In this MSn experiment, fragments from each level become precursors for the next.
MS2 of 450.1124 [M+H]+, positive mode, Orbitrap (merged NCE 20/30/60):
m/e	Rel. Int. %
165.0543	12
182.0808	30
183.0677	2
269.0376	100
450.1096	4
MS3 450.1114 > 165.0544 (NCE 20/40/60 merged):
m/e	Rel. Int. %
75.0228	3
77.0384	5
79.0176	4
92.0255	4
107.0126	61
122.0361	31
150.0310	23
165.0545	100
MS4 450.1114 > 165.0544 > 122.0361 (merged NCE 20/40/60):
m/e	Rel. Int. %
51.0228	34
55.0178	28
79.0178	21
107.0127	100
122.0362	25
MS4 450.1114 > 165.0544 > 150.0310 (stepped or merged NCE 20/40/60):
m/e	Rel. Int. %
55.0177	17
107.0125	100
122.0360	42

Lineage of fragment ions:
C23H20N3O5S+ -(C14H11N3O2S)-> C9H9O3+ -(C2H3O)-> C7H6O2+
C23H20N3O5S+ -(C14H11N3O2S)-> C9H9O3+ -(CH3)-> C8H6O3+
1. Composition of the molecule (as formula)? C23H19N3O5S
2. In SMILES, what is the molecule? o1c(-c2ccc(NC(=S)NC(=O)c3c(OC)cccc3OC)cc2O)nc2ccccc12
3. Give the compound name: N-{[4-(1,3-benzoxazol-2-yl)-3-hydroxyphenyl]carbamothioyl}-2,6-dimethoxybenzamide
